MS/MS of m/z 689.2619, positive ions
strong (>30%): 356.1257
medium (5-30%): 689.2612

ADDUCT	[2M+Na]+
FORMULA	C16H20ClN5O
PRECURSOR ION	C32H40Cl2N10NaO2+
INSTRUMENT	Bruker timsTOF Pro 2
COLLISION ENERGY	stepped 20/40/60 eV
CCS	273.0
